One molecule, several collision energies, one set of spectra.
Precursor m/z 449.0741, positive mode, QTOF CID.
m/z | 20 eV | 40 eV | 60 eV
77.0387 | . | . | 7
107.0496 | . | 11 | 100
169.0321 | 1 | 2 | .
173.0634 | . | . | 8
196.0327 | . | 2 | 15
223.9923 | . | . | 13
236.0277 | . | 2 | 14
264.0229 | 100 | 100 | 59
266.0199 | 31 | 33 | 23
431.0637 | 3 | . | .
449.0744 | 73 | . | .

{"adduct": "[M+H]+", "fragments": "264.0229 C13H8ClFNO2+; 236.0277 C12H8ClFNO+; 196.0327 C10H8ClFN+", "formula": "C21H18ClFN2O4S", "smiles": "CS(=O)(=O)c1ccc(CNC(=O)c2cn(C3CC3)c3cc(Cl)c(F)cc3c2=O)cc1"}
